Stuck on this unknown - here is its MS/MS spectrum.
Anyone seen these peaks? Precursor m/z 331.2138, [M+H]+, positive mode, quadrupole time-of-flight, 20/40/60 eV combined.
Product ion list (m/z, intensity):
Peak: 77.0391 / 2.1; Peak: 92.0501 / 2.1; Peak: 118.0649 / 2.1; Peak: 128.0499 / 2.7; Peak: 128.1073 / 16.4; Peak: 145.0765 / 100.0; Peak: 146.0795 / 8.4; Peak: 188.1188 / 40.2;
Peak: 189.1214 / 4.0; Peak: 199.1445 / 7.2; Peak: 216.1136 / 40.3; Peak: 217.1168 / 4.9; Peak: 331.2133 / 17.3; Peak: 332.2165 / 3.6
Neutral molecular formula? C18H26N4O2. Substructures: amide, tertiary amine, benzene ring, morpholine, imidazole. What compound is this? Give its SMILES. CC1CN(C(=O)CN(C)Cc2nc3ccccc3n2C)CC(C)O1.
